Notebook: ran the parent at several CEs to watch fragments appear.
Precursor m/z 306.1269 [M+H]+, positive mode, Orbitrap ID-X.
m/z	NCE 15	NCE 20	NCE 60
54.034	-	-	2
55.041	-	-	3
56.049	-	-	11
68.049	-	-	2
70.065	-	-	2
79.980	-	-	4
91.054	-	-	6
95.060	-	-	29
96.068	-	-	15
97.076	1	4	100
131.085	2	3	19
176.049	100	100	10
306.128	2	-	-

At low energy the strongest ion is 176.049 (C5H10N3O2S+), but at high energy 97.076 (C5H9N2+) outgrows it.
Fragments	176.049 C5H10N3O2S+; 131.085 C10H11+; 97.076 C5H9N2+; 96.068 C5H8N2+; 95.060 C5H7N2+; 56.049 C3H6N+
Formula	C15H19N3O2S
Smiles	Cc1ccc2c(c1)CCC2NS(=O)(=O)c1c(C)cnn1C
